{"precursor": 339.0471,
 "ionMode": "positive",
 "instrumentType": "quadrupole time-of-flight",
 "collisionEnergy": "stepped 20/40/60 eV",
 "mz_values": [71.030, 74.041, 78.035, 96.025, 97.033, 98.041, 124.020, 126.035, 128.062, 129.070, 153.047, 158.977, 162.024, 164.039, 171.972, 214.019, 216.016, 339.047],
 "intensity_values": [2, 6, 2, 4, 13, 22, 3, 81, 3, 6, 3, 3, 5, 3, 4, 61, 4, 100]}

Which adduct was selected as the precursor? [M+H]+
Formula: C16H13Cl2FN2O
2D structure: O=C(c1cncc(F)c1)N1CCCC1c1ccc(Cl)c(Cl)c1
